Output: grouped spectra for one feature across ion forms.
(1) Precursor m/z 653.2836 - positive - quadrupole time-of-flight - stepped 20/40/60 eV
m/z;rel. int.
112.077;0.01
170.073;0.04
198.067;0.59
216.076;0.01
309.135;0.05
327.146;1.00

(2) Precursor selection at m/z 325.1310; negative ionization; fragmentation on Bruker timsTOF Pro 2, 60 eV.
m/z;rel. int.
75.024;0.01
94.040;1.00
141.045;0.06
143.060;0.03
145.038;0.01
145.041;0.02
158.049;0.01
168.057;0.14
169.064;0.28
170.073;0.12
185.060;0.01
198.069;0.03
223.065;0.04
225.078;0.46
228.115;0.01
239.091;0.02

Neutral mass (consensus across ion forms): 326.1382 from 653.2836 as [2M+H]+; 326.1383 from 325.1310 as [M-H]-
formula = C17H18N4O3
fragments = from the [M-H]- precursor, 225.078 C12H9N4O-; 170.073 C10H8N3-; 169.064 C12H9O-; 168.057 C10H6N3-; 94.040 C4H4N3-
name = 1-{3-[(pyrazin-2-yl)amino]benzoyl}piperidine-3-carboxylic acid
smiles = c1cc(Nc2cnccn2)cc(C(=O)N2CCCC(C(=O)O)C2)c1
